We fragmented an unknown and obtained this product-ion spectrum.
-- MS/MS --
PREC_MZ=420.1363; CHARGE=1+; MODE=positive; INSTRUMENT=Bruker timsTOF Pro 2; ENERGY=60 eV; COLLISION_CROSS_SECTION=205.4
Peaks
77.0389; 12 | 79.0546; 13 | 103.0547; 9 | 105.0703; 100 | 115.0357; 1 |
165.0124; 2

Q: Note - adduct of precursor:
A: [M+H]+
Q: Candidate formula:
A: C21H20F3N3OS
Q: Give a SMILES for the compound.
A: Cc1ccc(Cn2nc(C)c3cc(C(=O)N4CC=C(C(F)(F)F)CC4)sc32)cc1
